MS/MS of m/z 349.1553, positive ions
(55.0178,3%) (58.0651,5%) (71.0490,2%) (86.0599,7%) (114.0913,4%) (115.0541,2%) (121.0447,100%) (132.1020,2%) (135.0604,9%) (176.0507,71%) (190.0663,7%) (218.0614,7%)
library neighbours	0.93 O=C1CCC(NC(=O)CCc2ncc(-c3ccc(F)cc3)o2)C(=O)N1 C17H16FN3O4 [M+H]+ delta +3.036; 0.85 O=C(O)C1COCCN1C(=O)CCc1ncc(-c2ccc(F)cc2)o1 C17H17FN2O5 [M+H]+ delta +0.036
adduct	[M+H]+
neutral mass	348.1485
formula	C18H21FN2O4
rdbe	9
smiles	O=C(CCc1ncc(-c2ccccc2F)o1)N1CCOCC1CCO
instrument	Orbitrap ID-X
collision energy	NCE 60%
